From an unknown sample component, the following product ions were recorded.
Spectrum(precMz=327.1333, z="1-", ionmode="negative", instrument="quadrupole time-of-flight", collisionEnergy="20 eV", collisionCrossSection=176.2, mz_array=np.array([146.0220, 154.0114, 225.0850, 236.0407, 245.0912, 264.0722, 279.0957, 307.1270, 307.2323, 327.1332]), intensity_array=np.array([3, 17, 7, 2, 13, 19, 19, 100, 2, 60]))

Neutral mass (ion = [M-H]-): 327.1333 + 1.0073 = 328.1406 Da.
Mass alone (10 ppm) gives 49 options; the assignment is C16H19F3N2O2, error +2.2 ppm, RDBE 7.
Diagnostic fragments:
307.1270 C16H17F2N2O2-, loss of hydrogen fluoride (FH)
279.0957 C14H13F2N2O2-, loss of C2H5F
264.0722 C13H10F2N2O2-, loss of C3H8F
245.0912 C11H12F3N2O-, loss of C5H6O
154.0114 C7H2F2NO-, loss of C9H16FNO
Record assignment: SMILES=CCCN(CC(=O)Nc1ccc(F)c(F)c1F)C(=O)C1CCC1; formula=C16H19F3N2O2
